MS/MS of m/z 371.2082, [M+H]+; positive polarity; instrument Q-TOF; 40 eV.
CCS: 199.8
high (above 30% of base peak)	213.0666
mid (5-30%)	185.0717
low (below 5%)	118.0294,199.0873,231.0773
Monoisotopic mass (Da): 370.2005
Product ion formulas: 213.0666 C12H9N2O2+; 185.0717 C11H9N2O+
Composition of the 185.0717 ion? C11H9N2O+
Which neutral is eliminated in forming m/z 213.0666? C8H18N2O
Molecular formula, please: C20H26N4O3
What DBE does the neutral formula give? 10
Which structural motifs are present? amide; benzene ring; pyrimidine
Molecular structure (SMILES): CCN(CC(=O)NC(C)(C)C)C(=O)c1ccc2c(=O)n3c(nc2c1)CCC3
Name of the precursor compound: N-tert-butyl-2-(N-ethyl-1-{9-oxo-1H,2H,3H,9H-pyrrolo[2,1-b]quinazolin-6-yl}formamido)acetamide
